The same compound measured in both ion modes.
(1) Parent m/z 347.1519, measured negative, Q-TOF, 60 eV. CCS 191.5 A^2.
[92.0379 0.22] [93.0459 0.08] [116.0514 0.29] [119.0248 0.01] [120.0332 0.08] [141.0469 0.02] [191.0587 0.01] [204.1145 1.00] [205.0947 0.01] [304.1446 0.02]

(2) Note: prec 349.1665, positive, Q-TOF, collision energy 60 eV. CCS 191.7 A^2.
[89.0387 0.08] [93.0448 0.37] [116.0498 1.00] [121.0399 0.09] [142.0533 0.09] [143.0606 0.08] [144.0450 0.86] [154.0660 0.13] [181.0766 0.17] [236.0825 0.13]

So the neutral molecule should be 348.1592 from 347.1519 as [M-H]-; 348.1592 from 349.1665 as [M+H]+.
Based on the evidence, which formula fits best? C20H20N4O2. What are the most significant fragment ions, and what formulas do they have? from the [M-H]- precursor, 204.1145 C11H14N3O-, 120.0332 C6H4N2O-, 116.0514 C8H6N-, 93.0459 C5H5N2-, 92.0379 C5H4N2-. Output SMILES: O=C(Nc1ccc(C(=O)N2CCCCC2)nc1)c1cccc2cc[nH]c12.
